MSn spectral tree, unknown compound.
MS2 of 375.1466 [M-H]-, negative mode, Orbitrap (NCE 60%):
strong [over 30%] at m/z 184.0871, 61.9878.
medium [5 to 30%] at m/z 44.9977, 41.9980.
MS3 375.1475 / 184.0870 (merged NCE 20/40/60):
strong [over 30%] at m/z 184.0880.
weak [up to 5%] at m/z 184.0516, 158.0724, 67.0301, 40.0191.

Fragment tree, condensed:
C21H19N4O3-, minus C10H9NO3 gives C11H10N3-
Q: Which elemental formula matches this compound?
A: C21H20N4O3
Q: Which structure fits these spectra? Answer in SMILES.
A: O=C(c1ccc2c(c1)OCO2)N1CCN(c2cc(-c3ccccc3)[nH]n2)CC1
